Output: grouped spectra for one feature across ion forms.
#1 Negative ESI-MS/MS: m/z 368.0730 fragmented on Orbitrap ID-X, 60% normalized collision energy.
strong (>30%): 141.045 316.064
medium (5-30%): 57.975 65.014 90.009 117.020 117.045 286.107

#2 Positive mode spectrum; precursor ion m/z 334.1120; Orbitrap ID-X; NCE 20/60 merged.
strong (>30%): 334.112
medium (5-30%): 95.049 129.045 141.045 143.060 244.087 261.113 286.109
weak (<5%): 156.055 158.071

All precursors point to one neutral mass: 333.1036 from 368.0730 as [M+Cl]-; 333.1047 from 334.1120 as [M+H]+.
FORMULA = C18H15N5S
FRAGMENTS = from the [M+Cl]- precursor, 316.064 C17H10N5S-, 286.107 C17H12N5-
NAME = 6-(methylsulfanyl)-N,1-diphenyl-1H-pyrazolo[3,4-d]pyrimidin-4-amine
SMILES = CSc1nc(Nc2ccccc2)c2cnn(-c3ccccc3)c2n1
